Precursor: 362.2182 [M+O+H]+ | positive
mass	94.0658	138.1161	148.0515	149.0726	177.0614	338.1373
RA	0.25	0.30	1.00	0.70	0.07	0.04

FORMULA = C18H27N5O2
PRECURSOR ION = C18H28N5O3+
SMILES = CN1CCN(CC2CN(C(=O)c3cc(O)nc4c3CCCN4)C2)CC1
INSTRUMENT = Bruker timsTOF Pro 2
COLLISION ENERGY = 40 eV
CCS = 192.0
